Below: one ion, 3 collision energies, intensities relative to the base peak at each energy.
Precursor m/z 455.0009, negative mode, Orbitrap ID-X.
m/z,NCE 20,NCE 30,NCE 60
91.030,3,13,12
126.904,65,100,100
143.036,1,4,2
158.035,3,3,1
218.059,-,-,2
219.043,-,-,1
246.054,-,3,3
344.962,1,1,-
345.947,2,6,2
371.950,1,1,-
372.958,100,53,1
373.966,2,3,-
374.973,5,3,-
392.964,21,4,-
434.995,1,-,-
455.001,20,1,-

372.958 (C14H6IN4O-) is most intense at low collision energy but is overtaken by 126.904 (I-) at high collision energy.
Q: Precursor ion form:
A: [M-H]-
Q: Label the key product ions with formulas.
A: 392.964 C14H7FIN4O-; 372.958 C14H6IN4O-; 126.904 I-
Q: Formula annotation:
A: C16H14FIN4O3
Q: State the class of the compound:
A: Imidazopyridines
Q: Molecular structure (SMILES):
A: O=C(NOCCO)c1ccc2cncn2c1Nc1ccc(I)cc1F
